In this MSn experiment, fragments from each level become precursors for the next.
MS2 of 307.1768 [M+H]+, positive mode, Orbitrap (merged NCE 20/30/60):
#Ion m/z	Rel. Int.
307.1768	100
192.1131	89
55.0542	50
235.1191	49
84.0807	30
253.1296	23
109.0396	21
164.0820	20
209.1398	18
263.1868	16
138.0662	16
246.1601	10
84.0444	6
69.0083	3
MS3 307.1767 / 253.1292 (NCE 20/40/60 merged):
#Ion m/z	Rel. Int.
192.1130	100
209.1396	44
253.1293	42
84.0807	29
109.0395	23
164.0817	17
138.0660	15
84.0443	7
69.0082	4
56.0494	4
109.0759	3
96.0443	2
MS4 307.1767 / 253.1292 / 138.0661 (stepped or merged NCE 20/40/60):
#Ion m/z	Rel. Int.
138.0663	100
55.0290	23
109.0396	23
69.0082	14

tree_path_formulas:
C15H23N4O3+, minus C4H6 gives C11H17N4O3+, minus C5H9NO2 gives C6H8N3O+
1. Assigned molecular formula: C15H22N4O3
2. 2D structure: Cc1cc(=O)[nH]c(N2CCCC(NC(=O)OCC3CC3)C2)n1
